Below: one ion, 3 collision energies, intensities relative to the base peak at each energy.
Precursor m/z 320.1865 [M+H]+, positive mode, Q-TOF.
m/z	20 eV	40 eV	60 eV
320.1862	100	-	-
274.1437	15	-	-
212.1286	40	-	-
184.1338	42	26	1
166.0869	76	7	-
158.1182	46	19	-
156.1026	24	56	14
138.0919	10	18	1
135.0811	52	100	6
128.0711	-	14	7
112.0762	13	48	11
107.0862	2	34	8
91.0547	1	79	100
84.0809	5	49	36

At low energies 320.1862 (C18H26NO4+) dominates the spectrum; 91.0547 (C7H7+) does so at high energies.
1. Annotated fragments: 274.1437 C16H20NO3+, 212.1286 C11H18NO3+, 184.1338 C10H18NO2+, 166.0869 C9H12NO2+, 158.1182 C8H16NO2+, 156.1026 C8H14NO2+, 138.0919 C8H12NO+, 135.0811 C9H11O+
2. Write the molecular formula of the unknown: C18H25NO4
3. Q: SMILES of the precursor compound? CCOC(=O)C1CCCN(C(=O)C(C)Oc2cccc(C)c2)C1
4. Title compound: ethyl 1-[2-(3-methylphenoxy)propanoyl]piperidine-3-carboxylate
